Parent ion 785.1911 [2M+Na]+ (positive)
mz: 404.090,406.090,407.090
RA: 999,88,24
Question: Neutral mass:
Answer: 381.0995
Question: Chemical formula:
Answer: C16H19N3O6S
Question: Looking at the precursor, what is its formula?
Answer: C32H38N6NaO12S2+
Question: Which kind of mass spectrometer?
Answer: Bruker timsTOF Pro 2
Question: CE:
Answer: 40 eV
Question: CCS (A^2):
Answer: 257.4
